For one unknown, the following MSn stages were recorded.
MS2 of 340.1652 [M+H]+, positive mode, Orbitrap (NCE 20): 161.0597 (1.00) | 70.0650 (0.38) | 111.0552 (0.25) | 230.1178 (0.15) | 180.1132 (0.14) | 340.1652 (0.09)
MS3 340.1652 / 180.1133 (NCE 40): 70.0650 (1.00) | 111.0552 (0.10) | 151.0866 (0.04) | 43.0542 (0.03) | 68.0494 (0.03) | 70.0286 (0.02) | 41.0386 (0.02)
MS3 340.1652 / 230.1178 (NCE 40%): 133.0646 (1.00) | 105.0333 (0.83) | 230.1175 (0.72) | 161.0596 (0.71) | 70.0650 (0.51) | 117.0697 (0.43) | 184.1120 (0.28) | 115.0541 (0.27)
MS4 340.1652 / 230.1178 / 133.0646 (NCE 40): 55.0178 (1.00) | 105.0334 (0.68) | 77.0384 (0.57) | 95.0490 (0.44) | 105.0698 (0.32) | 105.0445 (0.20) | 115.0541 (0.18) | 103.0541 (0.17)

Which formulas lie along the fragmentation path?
C19H22N3O3+, minus C10H8O2 gives C9H14N3O+
C19H22N3O3+, minus C5H6N2O gives C14H16NO2+, minus C5H7NO gives C9H9O+
FORMULA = C19H21N3O3
SMILES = Cc1nccc(OC2CCN(C(=O)CCC(=O)c3ccccc3)C2)n1
